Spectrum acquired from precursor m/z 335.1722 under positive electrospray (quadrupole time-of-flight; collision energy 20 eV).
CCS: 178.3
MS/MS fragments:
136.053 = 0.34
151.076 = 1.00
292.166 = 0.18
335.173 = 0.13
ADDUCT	[M+H]+
CANDIDATE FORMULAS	C16H22N4O4 (+2.4 ppm), C14H24F2N4OS (+3.1 ppm), C14H19FN8O (-5.0 ppm), C18H29Cl2F (+5.7 ppm), C11H20F2N8O2 (-8.4 ppm); 34 CHNOPSFCl formulas within 10 ppm
FORMULA	C16H22N4O4
FRAGMENTS	151.076 C9H11O2+; 136.053 C6H6N3O+
SMILES	COCCn1ccc(NC(=O)NCc2cccc(OC)c2OC)n1
